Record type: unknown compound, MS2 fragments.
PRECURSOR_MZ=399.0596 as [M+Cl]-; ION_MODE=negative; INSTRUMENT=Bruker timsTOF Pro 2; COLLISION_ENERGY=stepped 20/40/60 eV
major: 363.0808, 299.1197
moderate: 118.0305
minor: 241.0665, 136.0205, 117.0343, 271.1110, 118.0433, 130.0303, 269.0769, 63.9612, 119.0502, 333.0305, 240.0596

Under [M+Cl]-, neutral M equals 399.0596 - 34.9694 = 364.0902 Da.
139 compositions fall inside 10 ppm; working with C17H17FN2O4S (+2.5 ppm; RDBE 10).
How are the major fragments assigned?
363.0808 C17H16FN2O4S-, loss of hydrogen chloride (ClH)
117.0343 C8H5O-, loss of C9H12ClFN2O3S
Assigned: 1-(1,2-benzoxazol-3-yl)-N-[1-(3-fluoro-4-methoxyphenyl)ethyl]methanesulfonamide / C17H17FN2O4S / COc1ccc(C(C)NS(=O)(=O)Cc2noc3ccccc23)cc1F
